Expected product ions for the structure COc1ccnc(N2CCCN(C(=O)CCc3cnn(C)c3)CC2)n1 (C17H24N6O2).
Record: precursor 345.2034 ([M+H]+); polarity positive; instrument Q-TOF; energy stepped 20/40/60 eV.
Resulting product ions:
              m/z    norm. int. (%)             label
         345.2036               100       C17H25N6O2+
          95.0606                45           C5H7N2+
         166.0981                36         C8H12N3O+
         152.0824                29         C7H10N3O+
         209.1403                29        C10H17N4O+
         138.0668                21          C6H8N3O+
         109.0399                10          C5H5N2O+
         194.1292                 3        C10H16N3O+
         137.0716                 2          C7H9N2O+
